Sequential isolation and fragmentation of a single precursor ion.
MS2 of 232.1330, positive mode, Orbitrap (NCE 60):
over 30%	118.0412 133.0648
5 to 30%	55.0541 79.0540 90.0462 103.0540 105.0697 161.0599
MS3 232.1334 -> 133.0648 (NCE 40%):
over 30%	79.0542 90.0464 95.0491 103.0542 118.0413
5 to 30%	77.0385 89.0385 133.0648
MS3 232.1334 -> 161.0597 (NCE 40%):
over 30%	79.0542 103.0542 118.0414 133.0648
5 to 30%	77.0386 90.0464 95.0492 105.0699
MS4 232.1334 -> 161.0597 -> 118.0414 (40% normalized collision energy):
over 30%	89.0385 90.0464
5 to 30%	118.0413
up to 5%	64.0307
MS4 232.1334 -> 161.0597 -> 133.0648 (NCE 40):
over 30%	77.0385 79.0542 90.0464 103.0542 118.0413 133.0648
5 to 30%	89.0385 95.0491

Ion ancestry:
C14H18NO2+ -(C5H9NO)-> C9H9O+
C14H18NO2+ -(C4H9N)-> C10H9O2+ -(C2H3O)-> C8H6O+
C14H18NO2+ -(C4H9N)-> C10H9O2+ -(CO)-> C9H9O+
Ionized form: [M+H]+. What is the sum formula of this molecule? C14H17NO2. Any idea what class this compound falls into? Phenylpropanoids and polyketides > Cinnamic acids and derivatives. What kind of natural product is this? Alkaloids / Lysine alkaloids / Piperidine alkaloids. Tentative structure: COc1ccc(C=CC(=O)N2CCCC2)cc1. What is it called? Piperlotine A. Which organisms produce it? Piper sarmentosum, Piper lolot.
